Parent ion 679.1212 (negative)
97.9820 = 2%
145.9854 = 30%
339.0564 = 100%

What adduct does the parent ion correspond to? [2M-H]-. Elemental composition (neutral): C11H15F3N4OS2. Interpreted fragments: 145.9854 C3H4N3S2-. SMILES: N(C(=O)Nc1nc(SC)ns1)C1CCCC(C(F)(F)F)C1. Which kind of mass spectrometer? Bruker timsTOF Pro 2. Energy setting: 40 eV. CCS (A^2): 250.0.
